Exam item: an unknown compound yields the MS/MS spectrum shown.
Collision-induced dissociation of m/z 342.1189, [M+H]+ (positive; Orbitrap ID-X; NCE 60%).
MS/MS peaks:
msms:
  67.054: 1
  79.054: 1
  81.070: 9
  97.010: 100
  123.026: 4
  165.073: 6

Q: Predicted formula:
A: C16H23NO3S2
Q: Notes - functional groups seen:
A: amide; sulfone; pyrrolidine; thiophene
Q: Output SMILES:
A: CS(=O)(=O)C1CCN(C(=O)C2(c3cccs3)CCCCC2)C1
